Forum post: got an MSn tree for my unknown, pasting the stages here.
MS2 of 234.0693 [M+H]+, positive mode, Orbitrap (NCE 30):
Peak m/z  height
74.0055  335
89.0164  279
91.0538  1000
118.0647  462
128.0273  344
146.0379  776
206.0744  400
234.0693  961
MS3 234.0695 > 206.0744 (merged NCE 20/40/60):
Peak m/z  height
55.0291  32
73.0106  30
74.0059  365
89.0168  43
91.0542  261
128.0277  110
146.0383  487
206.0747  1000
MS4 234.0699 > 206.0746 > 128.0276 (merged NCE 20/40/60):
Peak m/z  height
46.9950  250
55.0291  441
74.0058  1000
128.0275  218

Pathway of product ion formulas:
C11H12N3OS+ -(CO)-> C10H12N3S+ -(C6H6)-> C4H6N3S+
Formula	C11H11N3OS
Name	6-Benzyl-3-(methylsulfanyl)-1,2,4-triazin-5(2H)-one
Smiles	CSc1nc(=O)c(Cc2ccccc2)n[nH]1
